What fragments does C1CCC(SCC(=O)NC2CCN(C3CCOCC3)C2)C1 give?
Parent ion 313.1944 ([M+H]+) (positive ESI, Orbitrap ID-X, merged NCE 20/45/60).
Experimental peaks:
strong (>30%): 313.1942
medium (5-30%): 67.0539 70.0648 82.0648 87.0914 154.1224 161.0741 171.1491
weak (<5%): 55.0540 110.0962 229.1368 241.1369
